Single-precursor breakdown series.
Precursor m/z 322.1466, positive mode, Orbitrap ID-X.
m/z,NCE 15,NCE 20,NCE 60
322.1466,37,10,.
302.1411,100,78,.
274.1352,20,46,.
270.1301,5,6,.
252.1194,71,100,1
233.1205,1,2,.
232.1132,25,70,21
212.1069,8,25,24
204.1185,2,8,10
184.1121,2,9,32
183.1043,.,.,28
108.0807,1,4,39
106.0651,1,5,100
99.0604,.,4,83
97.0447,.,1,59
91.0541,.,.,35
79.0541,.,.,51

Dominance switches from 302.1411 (C15H17FN5O+) to 106.0651 (C7H8N+) across the collision energy range.
adduct: [M+H]+
fragments: 302.1411 C15H17FN5O+; 252.1194 C14H16F2NO+; 232.1132 C14H15FNO+; 212.1069 C14H14NO+; 204.1185 C13H15FN+; 184.1121 C13H14N+; 108.0807 C7H10N+; 106.0651 C7H8N+
formula: C15H17F2N5O
smiles: O=C(Nc1cccc(Cc2nn[nH]n2)c1)C1CCCC(F)(F)C1
